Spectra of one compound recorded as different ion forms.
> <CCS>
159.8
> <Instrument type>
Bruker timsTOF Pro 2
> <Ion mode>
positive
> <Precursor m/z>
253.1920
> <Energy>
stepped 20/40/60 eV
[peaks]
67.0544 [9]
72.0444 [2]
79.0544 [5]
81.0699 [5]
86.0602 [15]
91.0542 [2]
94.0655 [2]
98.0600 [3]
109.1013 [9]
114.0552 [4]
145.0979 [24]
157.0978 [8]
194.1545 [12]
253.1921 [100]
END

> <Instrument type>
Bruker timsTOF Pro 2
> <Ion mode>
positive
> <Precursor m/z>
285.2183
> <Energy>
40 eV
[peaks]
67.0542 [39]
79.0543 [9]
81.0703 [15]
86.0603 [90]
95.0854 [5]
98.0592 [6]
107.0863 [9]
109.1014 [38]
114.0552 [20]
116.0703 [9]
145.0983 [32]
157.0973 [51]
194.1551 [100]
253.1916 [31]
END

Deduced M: 284.2109 from 253.1920 as [M+H-CH3OH]+, 284.2110 from 285.2183 as [M+H]+.
Q: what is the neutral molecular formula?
C15H28N2O3
Major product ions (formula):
from the [M+H]+ precursor, 194.1551 C12H20NO+, 157.0973 C7H13N2O2+, 109.1014 C8H13+, 86.0603 C4H8NO+, 67.0542 C5H7+
Enter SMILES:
CNC(=O)C1CN(CC2(OC)CCCCCC2)CCO1
